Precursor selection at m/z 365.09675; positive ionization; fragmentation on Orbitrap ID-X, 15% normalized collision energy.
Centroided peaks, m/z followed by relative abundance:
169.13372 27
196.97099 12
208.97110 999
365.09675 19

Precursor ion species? [M+H]+
Enter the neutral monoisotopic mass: 364.0899
So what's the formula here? C16H21BrN4O
What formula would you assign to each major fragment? 208.97110 C8H6BrN2+
Translate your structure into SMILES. c1cc2ncc(CNCC3CCCN(C(C)=O)C3)n2cc1Br
